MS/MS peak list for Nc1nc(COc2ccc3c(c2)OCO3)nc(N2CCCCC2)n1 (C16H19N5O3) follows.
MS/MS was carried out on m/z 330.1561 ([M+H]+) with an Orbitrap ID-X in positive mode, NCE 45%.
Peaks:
84.0805 35
110.0585 29
111.0915 35
125.0694 43
150.0773 33
151.0850 71
164.0929 88
165.1008 80
178.1086 45
192.1243 35
193.1320 999
272.1506 27
284.1508 20
312.1454 34
330.1556 113
